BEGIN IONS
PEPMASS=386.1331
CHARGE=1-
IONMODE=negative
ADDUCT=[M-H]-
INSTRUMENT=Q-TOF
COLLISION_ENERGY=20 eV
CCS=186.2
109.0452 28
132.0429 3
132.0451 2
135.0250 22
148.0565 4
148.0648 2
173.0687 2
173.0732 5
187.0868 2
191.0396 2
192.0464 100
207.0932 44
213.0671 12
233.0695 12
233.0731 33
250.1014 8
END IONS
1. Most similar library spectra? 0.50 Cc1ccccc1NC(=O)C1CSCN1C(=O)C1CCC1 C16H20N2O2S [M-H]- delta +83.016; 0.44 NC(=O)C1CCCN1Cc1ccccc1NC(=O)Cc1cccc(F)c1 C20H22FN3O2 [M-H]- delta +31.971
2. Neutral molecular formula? C20H19F2N3O3
3. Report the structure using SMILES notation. O=C(Cc1cccc(F)c1)NCC(=O)N1CCNC(=O)C1c1ccccc1F
